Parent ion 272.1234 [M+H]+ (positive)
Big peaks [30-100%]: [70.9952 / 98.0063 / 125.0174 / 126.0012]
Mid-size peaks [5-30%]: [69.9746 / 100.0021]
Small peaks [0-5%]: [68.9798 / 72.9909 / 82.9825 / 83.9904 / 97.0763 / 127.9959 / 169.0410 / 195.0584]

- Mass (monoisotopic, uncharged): 271.1155
- What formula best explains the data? C12H18FN3OS
- What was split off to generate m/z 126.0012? C7H15FN2
- rdbe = 5
- Putative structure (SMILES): Cc1cc(C(=O)N2CCN(CCCF)CC2)ns1
- Instrument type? Bruker timsTOF Pro 2
- Collision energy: 60 eV
- Collision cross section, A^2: 163.1
